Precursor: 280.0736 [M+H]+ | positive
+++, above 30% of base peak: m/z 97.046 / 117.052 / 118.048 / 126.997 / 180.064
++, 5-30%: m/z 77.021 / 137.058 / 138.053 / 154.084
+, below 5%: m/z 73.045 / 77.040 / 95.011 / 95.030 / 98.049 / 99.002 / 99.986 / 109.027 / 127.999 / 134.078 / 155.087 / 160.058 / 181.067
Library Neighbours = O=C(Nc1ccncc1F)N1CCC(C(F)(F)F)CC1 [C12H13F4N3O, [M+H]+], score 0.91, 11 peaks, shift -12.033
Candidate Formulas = C10H12F3N3OS (+3.6 ppm), C12H13N3O3S (-5.2 ppm), C8H14F4NO3P (+5.7 ppm), C20H9NO (-7.5 ppm), C7H10F5N3O3 (+7.5 ppm); 38 CHNOPSFCl formulas within 10 ppm
Formula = C10H12F3N3OS
Fragments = 126.997 C4H3N2OS+, 118.048 C5H6F2N+, 117.052 C6H7F2+
Smiles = O=C(Nc1nccs1)N1CCC(C(F)(F)F)CC1
Name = N-(1,3-thiazol-2-yl)-4-(trifluoromethyl)piperidine-1-carboxamide
Instrument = Bruker timsTOF Pro 2
Collision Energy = 40 eV
